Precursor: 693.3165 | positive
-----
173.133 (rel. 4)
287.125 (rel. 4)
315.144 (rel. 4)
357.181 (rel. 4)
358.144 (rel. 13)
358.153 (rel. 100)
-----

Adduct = [2M+Na]+
Neutral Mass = 335.1634
Formula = C20H21N3O2
Fragments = 358.153 C20H21N3NaO2+
Groups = amide; benzene ring; pyridine
Smiles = O=C(Cc1c[nH]c2ncccc12)NCc1ccccc1OC1CCC1
Instrument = Bruker timsTOF Pro 2
Collision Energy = 20/40/60 eV combined
